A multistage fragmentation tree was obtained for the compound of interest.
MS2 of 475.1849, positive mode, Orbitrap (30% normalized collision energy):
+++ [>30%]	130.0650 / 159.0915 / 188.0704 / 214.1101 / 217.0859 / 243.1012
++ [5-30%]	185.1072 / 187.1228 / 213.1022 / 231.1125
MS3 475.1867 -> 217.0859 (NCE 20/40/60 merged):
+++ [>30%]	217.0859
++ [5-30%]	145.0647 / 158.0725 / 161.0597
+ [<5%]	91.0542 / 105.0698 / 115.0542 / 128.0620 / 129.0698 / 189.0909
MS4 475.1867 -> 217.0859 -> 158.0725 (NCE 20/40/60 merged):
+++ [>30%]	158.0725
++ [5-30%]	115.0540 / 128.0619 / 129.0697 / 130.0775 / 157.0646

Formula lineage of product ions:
C27H27N2O6+ -(C14H14N2O3)-> C13H13O3+ -(C2H3O2)-> C11H10O+
{"adduct": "[M+H]+", "formula": "C27H26N2O6", "class": "Carboxylic acids and derivatives", "name": "EiM07-17202", "smiles": "O=c1oc2cc(C)cc(OC(C)C(=O)NC(Cc3c[nH]c4ccccc34)C(=O)O)c2c2c1CCC2"}
